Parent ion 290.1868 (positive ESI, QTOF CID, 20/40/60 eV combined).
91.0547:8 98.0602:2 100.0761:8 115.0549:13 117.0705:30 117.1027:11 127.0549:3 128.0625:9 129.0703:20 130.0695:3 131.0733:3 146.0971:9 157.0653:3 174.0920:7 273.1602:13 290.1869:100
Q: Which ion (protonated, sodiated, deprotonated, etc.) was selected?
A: [M+H]+
Q: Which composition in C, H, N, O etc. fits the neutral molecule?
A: C16H23N3O2
Q: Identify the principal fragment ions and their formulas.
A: 129.0703 C10H9+; 117.0705 C9H9+; 115.0549 C9H7+
Q: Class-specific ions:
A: 100.0761 = methylene-morpholinium, 91.0547 = benzyl/tropylium
Q: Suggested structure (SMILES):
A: NCC1CN(C(=O)Cc2cccc3c2CCNC3)CCO1
